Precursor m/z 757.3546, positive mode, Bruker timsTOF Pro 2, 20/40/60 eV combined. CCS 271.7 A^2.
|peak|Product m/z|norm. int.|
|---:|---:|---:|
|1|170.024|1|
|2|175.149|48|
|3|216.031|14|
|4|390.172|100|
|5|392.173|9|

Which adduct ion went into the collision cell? [2M+Na]+. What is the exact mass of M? 367.1817. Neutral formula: C19H29NO4S. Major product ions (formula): 390.172 C19H29NNaO4S+; 216.031 C6H11NNaO4S+; 175.149 C13H19+. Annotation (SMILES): Cc1cc(C(C)(C)C)cc(C)c1COC(=O)CN1CCS(=O)(=O)CC1.
